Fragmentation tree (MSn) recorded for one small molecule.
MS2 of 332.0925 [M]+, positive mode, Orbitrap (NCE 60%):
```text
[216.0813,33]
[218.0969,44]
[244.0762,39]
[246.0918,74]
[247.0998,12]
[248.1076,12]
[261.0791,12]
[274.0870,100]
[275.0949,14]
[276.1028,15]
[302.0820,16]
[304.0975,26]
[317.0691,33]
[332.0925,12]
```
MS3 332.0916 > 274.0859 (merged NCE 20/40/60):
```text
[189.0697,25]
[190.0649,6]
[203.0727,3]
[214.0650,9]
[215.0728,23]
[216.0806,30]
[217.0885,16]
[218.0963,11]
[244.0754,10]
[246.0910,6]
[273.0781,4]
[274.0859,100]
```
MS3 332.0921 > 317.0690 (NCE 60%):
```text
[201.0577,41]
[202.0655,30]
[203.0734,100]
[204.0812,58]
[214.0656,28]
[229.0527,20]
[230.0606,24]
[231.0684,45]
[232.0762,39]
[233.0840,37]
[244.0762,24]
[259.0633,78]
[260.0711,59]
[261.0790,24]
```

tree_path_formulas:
C20H14NO4+ -(C2H2O2)-> C18H12NO2+
C20H14NO4+ -(CH3)-> C19H11NO4+
Question: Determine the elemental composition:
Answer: C20H14NO4+
Question: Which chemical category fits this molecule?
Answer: Alkaloids and derivatives > Benzophenanthridine alkaloids > Quaternary benzophenanthridine alkaloids
Question: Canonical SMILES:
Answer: C[n+]1cc2c3c(ccc2c2ccc4cc5c(cc4c21)OCO5)OCO3
Question: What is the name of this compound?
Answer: Sanguinarine
Question: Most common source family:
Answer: Papaveraceae
